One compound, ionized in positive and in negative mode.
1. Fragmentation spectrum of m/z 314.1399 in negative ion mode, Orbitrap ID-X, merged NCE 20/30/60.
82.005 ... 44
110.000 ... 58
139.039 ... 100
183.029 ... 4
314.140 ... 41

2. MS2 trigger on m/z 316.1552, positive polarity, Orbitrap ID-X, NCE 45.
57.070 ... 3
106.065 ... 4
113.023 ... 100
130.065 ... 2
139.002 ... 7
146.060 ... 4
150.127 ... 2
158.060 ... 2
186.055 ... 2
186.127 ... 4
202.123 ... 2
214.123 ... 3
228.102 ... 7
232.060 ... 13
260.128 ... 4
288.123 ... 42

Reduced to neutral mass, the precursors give 315.1472 from 314.1399 as [M-H]-; 315.1479 from 316.1552 as [M+H]+.
From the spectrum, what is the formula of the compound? C18H21NO4. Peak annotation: from the [M+H]+ precursor, 288.123 C16H18NO4+; 232.060 C12H10NO4+; 228.102 C14H14NO2+; 139.002 C6H3O4+; 113.023 C5H5O3+. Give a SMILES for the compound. CCCCc1ccc(NC(=O)c2cc(=O)c(OCC)co2)cc1. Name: N-(4-butylphenyl)-5-ethoxy-4-oxo-4H-pyran-2-carboxamide.
